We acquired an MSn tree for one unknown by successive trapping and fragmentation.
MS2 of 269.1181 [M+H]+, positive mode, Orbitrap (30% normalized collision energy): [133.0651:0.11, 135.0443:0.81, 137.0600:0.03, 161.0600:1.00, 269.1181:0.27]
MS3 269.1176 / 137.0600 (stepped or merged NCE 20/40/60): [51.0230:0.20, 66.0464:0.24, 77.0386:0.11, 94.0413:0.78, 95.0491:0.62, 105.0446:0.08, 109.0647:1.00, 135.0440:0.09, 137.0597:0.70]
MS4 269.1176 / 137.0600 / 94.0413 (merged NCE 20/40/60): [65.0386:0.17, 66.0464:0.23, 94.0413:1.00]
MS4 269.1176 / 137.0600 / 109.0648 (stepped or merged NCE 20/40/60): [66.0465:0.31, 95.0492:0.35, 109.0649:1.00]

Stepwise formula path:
C17H17O3+, minus C9H8O gives C8H9O2+, minus C2H3O gives C6H6O+
C17H17O3+, minus C9H8O gives C8H9O2+, minus CO gives C7H9O+
Question: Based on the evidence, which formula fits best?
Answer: C17H16O3
Question: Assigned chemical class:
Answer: Linear 1,3-diarylpropanoids / Chalcones and dihydrochalcones
Question: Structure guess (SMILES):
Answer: COc1ccc(C=CC(=O)c2ccc(OC)cc2)cc1
Question: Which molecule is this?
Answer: 4,4'-Dimethoxychalcone
